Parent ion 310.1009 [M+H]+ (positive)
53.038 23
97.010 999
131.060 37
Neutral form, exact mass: 309.0936. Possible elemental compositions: C17H15N3OS (+0.1 ppm), C16H17ClFNO2 (+1.4 ppm), C14H16FN3O2S (-3.6 ppm); 20 CHNOPSFCl formulas within 5 ppm. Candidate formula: C17H15N3OS. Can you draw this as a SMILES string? O=C(c1cnc2ccccc2n1)N(Cc1ccsc1)C1CC1. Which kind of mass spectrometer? Orbitrap ID-X. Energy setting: 60% (normalized).
